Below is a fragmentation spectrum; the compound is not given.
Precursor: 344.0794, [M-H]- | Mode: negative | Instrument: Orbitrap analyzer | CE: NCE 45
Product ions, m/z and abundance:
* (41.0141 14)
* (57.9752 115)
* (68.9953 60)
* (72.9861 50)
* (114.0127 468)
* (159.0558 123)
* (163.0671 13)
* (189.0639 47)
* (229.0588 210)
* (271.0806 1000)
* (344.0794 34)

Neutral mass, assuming [M-H]-: 344.0794 + 1.0073 = 345.0867 Da.
Mass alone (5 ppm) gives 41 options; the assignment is C13H14F3N5OS, error -1.3 ppm, RDBE 8.
Subformula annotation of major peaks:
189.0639 C8H8F3N2-, loss of C5H5N3OS
159.0558 C9H7N2O-, loss of C4H6F3N3S
114.0127 C3H4N3S-, loss of C10H9F3N2O
68.9953 CF3-, loss of C12H13N5OS
ID: Cc1nnc(NC(=O)Cn2nc(C(F)(F)F)c3c2CCCC3)s1  FORMULA: C13H14F3N5OS
